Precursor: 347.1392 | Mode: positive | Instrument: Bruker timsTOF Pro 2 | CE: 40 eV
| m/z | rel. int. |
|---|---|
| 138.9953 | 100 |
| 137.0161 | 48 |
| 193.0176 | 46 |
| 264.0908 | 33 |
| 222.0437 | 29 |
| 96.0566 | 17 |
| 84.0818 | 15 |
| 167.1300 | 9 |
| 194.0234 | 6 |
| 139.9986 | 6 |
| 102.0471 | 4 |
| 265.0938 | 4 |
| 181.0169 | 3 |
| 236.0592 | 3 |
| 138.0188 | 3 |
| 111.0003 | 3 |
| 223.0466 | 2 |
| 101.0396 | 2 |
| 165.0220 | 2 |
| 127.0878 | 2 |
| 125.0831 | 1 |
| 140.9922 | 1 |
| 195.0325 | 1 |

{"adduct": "[M+H]+", "formula": "C16H19ClN6O", "smiles": "CCCN(Cc1nnc(-c2ccccc2Cl)o1)Cc1nncn1C"}
